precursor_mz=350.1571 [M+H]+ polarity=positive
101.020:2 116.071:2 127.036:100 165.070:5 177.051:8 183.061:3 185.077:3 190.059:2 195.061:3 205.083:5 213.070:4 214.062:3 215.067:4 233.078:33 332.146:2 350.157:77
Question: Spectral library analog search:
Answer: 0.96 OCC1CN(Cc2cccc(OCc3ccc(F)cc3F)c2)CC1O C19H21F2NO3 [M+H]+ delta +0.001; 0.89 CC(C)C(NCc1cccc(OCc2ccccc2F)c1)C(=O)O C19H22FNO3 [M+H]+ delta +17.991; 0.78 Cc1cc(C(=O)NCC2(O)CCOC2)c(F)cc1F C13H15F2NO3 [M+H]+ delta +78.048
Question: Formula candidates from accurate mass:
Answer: C19H21F2NO3 (+2.5 ppm), C13H22F2N5O2P (+5.5 ppm), C18H23NO6 (-7.8 ppm); 55 CHNOPSFCl formulas within 10 ppm
Question: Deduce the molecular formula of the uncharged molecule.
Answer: C19H21F2NO3
Question: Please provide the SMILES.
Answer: OCC1CC(O)CN1Cc1cccc(OCc2ccc(F)cc2F)c1
Question: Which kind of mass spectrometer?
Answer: Bruker timsTOF Pro 2
Question: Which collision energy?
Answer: stepped 20/40/60 eV
Question: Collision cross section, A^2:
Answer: 179.6
